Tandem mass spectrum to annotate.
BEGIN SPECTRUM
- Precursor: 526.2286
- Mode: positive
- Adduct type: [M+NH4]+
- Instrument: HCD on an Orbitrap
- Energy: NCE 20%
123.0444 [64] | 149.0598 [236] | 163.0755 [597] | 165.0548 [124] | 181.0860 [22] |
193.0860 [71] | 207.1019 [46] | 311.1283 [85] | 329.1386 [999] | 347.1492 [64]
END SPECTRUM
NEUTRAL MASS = 508.1945
PRECURSOR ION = C25H36NO11+
FRAGMENTS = 329.1386 C19H21O5+; 311.1283 C19H19O4+; 165.0548 C9H9O3+; 163.0755 C10H11O2+; 149.0598 C9H9O2+
FORMULA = C25H32O11
RDBE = 10
CLASS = Diarylheptanoids / Linear diarylheptanoids
NP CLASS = Shikimates and Phenylpropanoids / Diarylheptanoids
GROUPS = ketone, phenol, alcohol, glycoside, benzene ring
NAME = Hirsutanonol5-O-glucoside
SMILES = OC1C(CO)OC(OC(CCc2ccc(O)c(O)c2)CC(=O)CCc2ccc(O)c(O)c2)C(O)C1O
